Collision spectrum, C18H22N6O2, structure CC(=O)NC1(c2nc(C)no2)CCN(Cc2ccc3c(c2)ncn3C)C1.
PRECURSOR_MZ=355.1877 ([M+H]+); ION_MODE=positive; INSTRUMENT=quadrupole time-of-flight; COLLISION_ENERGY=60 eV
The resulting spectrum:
m/z	height (%)	assignment
91.055	10	C7H7+
117.057	7
118.065	12
128.050	4	C9H6N+
144.069	15	C9H8N2+
145.076	100	C9H9N2+
CCS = 189.3
